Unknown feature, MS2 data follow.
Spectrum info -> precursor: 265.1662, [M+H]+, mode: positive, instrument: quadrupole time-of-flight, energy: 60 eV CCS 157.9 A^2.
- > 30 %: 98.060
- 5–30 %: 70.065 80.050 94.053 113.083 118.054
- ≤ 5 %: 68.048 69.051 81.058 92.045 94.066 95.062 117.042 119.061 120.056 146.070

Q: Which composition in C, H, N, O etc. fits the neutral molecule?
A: C13H20N4O2
Q: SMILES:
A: CNC(=O)C1(COC)CCCN1Cc1ncccn1
